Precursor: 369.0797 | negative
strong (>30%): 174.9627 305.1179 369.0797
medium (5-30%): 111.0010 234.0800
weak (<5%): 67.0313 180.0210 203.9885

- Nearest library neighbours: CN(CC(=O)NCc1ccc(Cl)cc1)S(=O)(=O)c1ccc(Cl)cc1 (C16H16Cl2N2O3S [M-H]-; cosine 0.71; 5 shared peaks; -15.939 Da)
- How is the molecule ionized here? [M-H]-
- Possible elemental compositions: C15H19ClN4O3S (+0.9 ppm), C13H21ClFN2O5P (+2.5 ppm), C18H21ClFO3P (-8.4 ppm); 156 CHNOPSFCl formulas within 10 ppm
- What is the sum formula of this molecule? C15H19ClN4O3S
- Fragmentation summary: 203.9885 C7H7ClNO2S-; 174.9627 C6H4ClO2S-; 111.0010 C6H4Cl-
- Detected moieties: amide; sulfonamide; benzene ring; imidazole; aryl chloride
- Canonical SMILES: CN(CC(=O)NCCCn1ccnc1)S(=O)(=O)c1ccc(Cl)cc1
- Which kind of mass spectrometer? Bruker timsTOF Pro 2
- Collision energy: 20 eV
- CCS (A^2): 184.6
